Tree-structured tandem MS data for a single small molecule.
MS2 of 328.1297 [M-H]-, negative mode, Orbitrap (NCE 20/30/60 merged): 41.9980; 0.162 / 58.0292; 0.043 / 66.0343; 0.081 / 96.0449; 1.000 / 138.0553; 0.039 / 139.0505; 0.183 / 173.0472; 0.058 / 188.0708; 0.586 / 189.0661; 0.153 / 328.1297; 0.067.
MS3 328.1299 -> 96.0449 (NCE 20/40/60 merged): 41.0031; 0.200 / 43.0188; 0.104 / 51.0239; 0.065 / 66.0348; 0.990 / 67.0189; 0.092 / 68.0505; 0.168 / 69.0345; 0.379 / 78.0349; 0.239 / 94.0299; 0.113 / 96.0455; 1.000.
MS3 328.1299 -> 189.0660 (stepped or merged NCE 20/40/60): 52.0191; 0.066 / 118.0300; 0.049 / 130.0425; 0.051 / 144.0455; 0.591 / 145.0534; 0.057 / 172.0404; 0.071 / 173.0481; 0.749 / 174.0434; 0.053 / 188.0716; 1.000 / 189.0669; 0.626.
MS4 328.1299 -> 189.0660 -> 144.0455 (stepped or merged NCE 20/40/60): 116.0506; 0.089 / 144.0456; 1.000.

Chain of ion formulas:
C17H18N3O4- -(C12H12N2O3)-> C5H6NO-
C17H18N3O4- -(C7H9NO2)-> C10H9N2O2- -(CH3NO)-> C9H6NO-
Which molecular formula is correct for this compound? C17H19N3O4
Structure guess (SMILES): COc1cccc(N2CC(NC(=O)NCc3ccco3)CC2=O)c1
